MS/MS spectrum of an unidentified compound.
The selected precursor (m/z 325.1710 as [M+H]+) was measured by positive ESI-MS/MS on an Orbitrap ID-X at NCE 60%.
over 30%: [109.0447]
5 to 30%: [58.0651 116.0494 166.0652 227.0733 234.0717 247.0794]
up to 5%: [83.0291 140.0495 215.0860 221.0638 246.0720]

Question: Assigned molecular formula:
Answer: C20H21FN2O
Question: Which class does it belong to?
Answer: Phenylbutylamines
Question: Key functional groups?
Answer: tertiary amine, nitrile, benzene ring, aryl fluoride
Question: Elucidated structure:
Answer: CN(C)CCCC1(c2ccc(F)cc2)OCc2cc(C#N)ccc21
Question: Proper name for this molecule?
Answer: Escitalopram
